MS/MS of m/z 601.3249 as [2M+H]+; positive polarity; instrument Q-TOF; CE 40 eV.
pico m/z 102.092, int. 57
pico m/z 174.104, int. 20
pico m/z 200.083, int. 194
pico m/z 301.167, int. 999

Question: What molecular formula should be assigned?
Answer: C16H20N4O2
Question: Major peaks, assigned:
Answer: 301.167 C16H21N4O2+; 200.083 C11H10N3O+; 102.092 C5H12NO+
Question: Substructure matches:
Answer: urea; benzene ring; pyrazole
Question: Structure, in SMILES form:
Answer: N(C(=O)Nc1cn(-c2ccccc2)nc1C)C1CCCOC1
